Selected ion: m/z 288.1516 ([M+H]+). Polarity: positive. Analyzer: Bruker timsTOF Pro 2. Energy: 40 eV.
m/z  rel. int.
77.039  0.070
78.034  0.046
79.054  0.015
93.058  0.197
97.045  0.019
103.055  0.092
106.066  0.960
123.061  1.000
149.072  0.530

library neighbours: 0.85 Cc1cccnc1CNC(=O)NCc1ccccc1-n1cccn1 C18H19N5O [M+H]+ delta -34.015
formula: C16H18FN3O
fragments: 149.072 C8H9N2O+, 123.061 C8H8F+, 106.066 C7H8N+, 103.055 C8H7+, 93.058 C6H7N+, 78.034 C5H4N+, 77.039 C6H5+
smiles: Cc1ccc(CNC(=O)NCCc2cccnc2)cc1F
name: 3-[(3-fluoro-4-methylphenyl)methyl]-1-[2-(pyridin-3-yl)ethyl]urea
